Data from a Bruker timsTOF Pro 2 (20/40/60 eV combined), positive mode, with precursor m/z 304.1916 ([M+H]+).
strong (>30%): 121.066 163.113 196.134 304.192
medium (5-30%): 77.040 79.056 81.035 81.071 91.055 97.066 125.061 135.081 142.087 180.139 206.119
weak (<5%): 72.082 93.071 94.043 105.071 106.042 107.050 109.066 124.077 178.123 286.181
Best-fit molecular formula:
C18H25NO3
Structural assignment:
COc1ccc(C(C)(C)CNC(=O)C2CC3CCC2O3)cc1
